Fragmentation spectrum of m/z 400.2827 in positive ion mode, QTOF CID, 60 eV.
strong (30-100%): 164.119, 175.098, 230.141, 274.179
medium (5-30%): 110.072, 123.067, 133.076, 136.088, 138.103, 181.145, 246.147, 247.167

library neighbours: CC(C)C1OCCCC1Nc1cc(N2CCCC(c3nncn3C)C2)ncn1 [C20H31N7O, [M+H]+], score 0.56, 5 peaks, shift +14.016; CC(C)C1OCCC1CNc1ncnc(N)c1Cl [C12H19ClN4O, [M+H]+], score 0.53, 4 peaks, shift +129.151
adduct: [M+H]+
formula: C21H33N7O
precursor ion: C21H34N7O+
fragments: 274.179 C13H20N7+; 181.145 C9H17N4+; 175.098 C9H11N4+; 164.119 C9H14N3+; 136.088 C7H10N3+
smiles: CCn1cnnc1C1CCN(c2cc(NC3CCCOC3C(C)C)ncn2)CC1
